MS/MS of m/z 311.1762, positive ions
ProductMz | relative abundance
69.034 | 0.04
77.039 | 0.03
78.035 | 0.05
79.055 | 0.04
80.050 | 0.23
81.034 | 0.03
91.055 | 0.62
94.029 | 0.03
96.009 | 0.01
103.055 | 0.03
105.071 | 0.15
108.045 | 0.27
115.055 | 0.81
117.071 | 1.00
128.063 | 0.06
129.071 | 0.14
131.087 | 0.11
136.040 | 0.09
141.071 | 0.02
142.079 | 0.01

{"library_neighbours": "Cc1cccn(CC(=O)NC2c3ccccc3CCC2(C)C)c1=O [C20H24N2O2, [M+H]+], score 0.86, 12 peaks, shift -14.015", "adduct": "[M+H]+", "candidate_formulas": "C19H22N2O2 (+2.6 ppm), C14H23ClN6 (+5.3 ppm), C14H20F2N6 (-9.1 ppm), C16H23F5 (-9.9 ppm); 25 CHNOPSFCl formulas within 10 ppm", "formula": "C19H22N2O2", "precursor_ion": "C19H23N2O2+", "fragments": "131.087 C10H11+; 129.071 C10H9+; 117.071 C9H9+; 115.055 C9H7+; 108.045 C6H6NO+; 105.071 C8H9+; 91.055 C7H7+; 80.050 C5H6N+", "diagnostic_ions": "91.055 = benzyl/tropylium", "smiles": "O=C(NCC1CCc2ccccc2CC1)c1ncoc1C1CC1", "instrument": "Bruker timsTOF Pro 2", "collision_energy": "60 eV", "ccs": "175.1"}
